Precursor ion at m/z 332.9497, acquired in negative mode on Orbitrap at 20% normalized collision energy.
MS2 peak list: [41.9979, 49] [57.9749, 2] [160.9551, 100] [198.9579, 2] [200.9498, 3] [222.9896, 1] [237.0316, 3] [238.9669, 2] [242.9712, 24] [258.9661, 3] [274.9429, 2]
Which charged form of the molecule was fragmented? [M-H]-. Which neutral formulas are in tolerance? C7H6ClF3N4O2S2 (-0.9 ppm), C17H3Cl2F3 (+1.8 ppm), C12H3ClN4O4S (+1.9 ppm), C15H2ClF3N2S (-2.9 ppm), C11H8Cl2N2O4S (-3.6 ppm); 42 CHNOPSFCl formulas within 5 ppm. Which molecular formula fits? C11H8Cl2N2O4S. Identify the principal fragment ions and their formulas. 242.9712 C9H5Cl2N2O2-. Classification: Benzene and substituted derivatives / Halobenzenes. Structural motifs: carboxylic acid; thioether; benzene ring; aryl chloride. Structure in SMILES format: O=C(O)CSc1nnc(COc2ccc(Cl)cc2Cl)o1.
